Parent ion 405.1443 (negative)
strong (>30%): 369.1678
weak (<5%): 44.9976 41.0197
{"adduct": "[M+Cl]-", "formula": "C18H22N6O3", "smiles": "CCC1(CC)NC(=O)N(CC(=O)NCc2ccnc(-n3ccnc3)c2)C1=O", "instrument": "Orbitrap ID-X", "collision_energy": "NCE 15%"}
